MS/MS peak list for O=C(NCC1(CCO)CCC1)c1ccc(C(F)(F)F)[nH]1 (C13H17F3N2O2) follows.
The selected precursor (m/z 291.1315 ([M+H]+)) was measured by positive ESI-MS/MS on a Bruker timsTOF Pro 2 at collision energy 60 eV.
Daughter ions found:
64.0182	12
65.0389	6
67.0544	23
77.0387	14
79.0539	8
80.0621	5
91.0544	8
93.0697	7
94.0091	3
95.0861	17
114.0153	89
116.0308	22
136.0373	7
142.0104	100
162.0171	31
Ion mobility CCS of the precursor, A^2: 165.4
